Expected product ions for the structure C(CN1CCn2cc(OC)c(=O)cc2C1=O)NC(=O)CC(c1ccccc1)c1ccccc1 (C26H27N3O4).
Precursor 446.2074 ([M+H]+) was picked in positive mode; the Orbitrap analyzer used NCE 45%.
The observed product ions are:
446.2064  143 / 238.1186  896 / 221.0921  102 / 195.0764  1000 / 170.0448  21 / 167.0854  182 / 142.0497  30
